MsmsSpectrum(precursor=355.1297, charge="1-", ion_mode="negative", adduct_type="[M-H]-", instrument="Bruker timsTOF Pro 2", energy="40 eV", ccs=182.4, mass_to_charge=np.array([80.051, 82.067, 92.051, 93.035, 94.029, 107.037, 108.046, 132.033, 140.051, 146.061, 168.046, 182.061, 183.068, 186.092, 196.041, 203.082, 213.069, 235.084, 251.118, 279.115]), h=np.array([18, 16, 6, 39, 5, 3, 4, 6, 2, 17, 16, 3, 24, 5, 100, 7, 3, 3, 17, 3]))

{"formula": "C19H20N2O5", "smiles": "COCC1(C(=O)O)CCCN1C(=O)c1ncccc1Oc1ccccc1"}
